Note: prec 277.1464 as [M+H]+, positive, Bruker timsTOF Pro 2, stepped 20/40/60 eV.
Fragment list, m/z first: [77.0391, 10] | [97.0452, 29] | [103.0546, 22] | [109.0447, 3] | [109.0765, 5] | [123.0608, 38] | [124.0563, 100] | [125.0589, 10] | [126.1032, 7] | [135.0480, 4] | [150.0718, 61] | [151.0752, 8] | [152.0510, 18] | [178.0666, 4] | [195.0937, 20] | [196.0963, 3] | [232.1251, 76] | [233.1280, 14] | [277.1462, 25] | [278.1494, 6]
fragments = 232.1251 C13H15FN3+; 195.0937 C10H12FN2O+; 152.0510 C8H7FNO+; 150.0718 C9H9FN+; 124.0563 C7H7FN+; 123.0608 C8H8F+; 97.0452 C6H6F+; 77.0391 C6H5+
formula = C14H17FN4O
rdbe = 8
groups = amide, secondary amine, benzene ring, pyrazole, aryl fluoride
smiles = Cc1cnn(CCNC(C(N)=O)c2ccc(F)cc2)c1
